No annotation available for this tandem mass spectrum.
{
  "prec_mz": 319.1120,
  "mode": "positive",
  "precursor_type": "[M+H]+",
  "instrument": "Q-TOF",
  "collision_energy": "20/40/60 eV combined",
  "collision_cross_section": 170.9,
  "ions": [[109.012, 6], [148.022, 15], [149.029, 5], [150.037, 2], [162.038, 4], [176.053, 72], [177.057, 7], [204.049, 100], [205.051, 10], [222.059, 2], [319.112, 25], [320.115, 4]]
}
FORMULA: C16H18N2O3S
SMILES: c12ccccc1nc(CCCC(=O)N1CCCC1C(=O)O)s2
